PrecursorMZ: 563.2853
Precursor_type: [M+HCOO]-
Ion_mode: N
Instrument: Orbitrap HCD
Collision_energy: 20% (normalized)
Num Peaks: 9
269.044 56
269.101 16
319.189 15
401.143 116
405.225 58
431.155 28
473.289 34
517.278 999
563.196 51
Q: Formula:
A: C29H42O8
Q: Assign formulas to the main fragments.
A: 517.278 C29H41O8-, 473.289 C28H41O6-, 405.225 C23H33O6-
Q: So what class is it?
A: Lipids and lipid-like molecules > Prenol lipids > Triterpenoids
Q: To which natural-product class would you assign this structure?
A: Terpenoids; Steroids
Q: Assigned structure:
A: CC1OC(=O)C(C)C1CC(=O)C(C)(O)C1CCC2(O)C3=CC(=O)C4CC(O)C(O)CC4(C)C3CCC12C
Q: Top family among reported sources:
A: Lamiaceae
